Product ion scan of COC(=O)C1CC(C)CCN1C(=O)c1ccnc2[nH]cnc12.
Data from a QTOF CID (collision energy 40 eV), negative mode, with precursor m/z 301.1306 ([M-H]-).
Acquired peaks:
269.1040 / 3 (C14H13N4O2-); 241.1099 / 100 (C13H13N4O-); 226.0977 / 5 (C13H12N3O-); 226.0856 / 3; 223.0980 / 18 (C13H11N4-); 213.0778 / 4 (C11H9N4O-); 173.0469 / 4 (C8H5N4O-); 172.0513 / 13 (C9H6N3O-); 161.0473 / 3 (C7H5N4O-); 148.0516 / 6 (C7H6N3O-); 146.0355 / 5 (C7H4N3O-); 145.0284 / 7; 132.0562 / 6; 118.0409 / 55 (C6H4N3-); 117.0328 / 45; 116.0248 / 4 (C6H2N3-)
CCS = 182.7
